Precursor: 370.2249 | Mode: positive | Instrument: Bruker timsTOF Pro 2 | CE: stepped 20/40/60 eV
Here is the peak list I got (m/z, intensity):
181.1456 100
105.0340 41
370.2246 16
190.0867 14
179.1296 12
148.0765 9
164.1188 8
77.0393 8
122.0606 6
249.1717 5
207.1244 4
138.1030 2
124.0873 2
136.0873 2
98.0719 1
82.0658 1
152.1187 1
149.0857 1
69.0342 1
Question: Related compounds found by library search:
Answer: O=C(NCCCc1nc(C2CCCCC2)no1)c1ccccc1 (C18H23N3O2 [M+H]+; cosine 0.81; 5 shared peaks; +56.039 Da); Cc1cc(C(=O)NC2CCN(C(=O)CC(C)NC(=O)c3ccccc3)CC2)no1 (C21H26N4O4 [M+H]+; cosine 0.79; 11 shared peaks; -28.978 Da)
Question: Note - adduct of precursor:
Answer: [M+H]+
Question: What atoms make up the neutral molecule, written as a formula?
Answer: C20H27N5O2
Question: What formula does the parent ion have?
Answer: C20H28N5O2+
Question: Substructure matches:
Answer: amide; benzene ring; piperidine
Question: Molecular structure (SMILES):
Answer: c1cccc(C(=O)NC(C)CC(=O)N2CCC(c3n[nH]c(CC)n3)CC2)c1
